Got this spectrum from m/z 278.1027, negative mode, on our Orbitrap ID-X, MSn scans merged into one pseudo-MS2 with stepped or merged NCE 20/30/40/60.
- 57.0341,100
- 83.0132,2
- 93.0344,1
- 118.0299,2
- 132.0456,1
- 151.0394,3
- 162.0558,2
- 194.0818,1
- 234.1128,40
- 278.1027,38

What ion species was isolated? [M-H]-
Which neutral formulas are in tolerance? C8H18N5O4P (+1.2 ppm), C12H19F2NO2S (-1.7 ppm), C14H17NO5 (-2.5 ppm); 7 CHNOPSFCl formulas within 5 ppm
Formula: C14H17NO5
Deduced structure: COc1ccccc1C(=O)N1CCOCC1CC(=O)O
